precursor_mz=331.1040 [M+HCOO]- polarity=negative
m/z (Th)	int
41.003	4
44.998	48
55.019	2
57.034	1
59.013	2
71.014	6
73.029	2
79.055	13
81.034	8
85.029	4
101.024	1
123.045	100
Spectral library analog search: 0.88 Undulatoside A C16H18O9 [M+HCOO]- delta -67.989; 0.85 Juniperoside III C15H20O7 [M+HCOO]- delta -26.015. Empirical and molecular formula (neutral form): C13H18O7. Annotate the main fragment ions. 123.045 C7H7O2-; 79.055 C6H7-; 44.998 CHO2-. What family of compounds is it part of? Organic oxygen compounds > Organooxygen compounds > Carbohydrates and carbohydrate conjugates. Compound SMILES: Cc1cc(O)cc(OC2OC(CO)C(O)C(O)C2O)c1. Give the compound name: Orcinol glucoside. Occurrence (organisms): Molineria capitulata, Helichrysum arenarium, among others. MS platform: Orbitrap ID-X. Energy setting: 60% (normalized).
